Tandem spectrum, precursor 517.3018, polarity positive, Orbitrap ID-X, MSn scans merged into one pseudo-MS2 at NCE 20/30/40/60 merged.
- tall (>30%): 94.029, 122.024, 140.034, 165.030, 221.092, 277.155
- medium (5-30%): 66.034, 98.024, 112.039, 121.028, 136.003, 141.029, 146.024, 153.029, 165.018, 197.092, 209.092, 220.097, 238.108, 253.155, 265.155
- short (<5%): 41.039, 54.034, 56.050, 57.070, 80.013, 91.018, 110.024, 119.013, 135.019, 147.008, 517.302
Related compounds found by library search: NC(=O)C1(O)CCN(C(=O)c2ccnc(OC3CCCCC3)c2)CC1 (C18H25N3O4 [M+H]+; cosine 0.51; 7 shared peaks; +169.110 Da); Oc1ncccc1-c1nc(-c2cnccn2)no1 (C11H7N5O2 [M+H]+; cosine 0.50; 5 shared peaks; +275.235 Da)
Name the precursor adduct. [M+H]+
Which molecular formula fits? C27H40N4O6
Fragment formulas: 277.155 C15H21N2O3+, 265.155 C14H21N2O3+, 221.092 C11H13N2O3+, 220.097 C12H14NO3+, 122.024 C6H4NO2+, 98.024 C4H4NO2+, 94.029 C5H4NO+, 66.034 C4H4N+
Compound: DiBAC4(3)
What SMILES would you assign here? CCCCN1C(=O)C(=CC=CC2C(=O)N(CCCC)C(=O)N(CCCC)C2=O)C(=O)N(CCCC)C1=O
